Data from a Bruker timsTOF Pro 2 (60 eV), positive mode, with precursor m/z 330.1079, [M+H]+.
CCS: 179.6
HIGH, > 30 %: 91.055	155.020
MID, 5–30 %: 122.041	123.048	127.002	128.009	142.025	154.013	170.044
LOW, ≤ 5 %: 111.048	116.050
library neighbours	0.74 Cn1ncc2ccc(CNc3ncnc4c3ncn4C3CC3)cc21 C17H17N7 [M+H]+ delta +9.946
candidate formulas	C17H16FN3OS (+2.5 ppm), C16H21ClFNOS (-3.1 ppm), C13H16FN3O6 (-5.1 ppm); 61 CHNOPSFCl formulas within 10 ppm
formula	C17H16FN3OS
groups	aniline nitrogen, thioether, benzene ring, aryl fluoride
smiles	c1ccc(Cc2nnc(CNc3ccc(SC)c(F)c3)o2)cc1
